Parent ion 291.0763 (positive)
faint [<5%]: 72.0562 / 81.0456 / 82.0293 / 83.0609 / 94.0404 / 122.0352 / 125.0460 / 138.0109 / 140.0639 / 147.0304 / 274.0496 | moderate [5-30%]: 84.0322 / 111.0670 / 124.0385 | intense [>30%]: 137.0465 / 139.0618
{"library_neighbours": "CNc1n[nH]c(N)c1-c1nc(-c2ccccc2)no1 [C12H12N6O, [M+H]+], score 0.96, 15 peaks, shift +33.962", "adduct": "[M+H]+", "neutral_mass": "290.0683", "formula": "C12H11ClN6O", "precursor_ion": "C12H12ClN6O+", "neutral_losses": "H3N (ammonia) to 274.0496", "name": "4-[3-(3-chlorophenyl)-1,2,4-oxadiazol-5-yl]-N3-methyl-1H-pyrazole-3,5-diamine", "smiles": "CNc1n[nH]c(N)c1-c1nc(-c2cccc(Cl)c2)no1", "instrument": "Bruker timsTOF Pro 2", "collision_energy": "40 eV", "ccs": "171.5"}
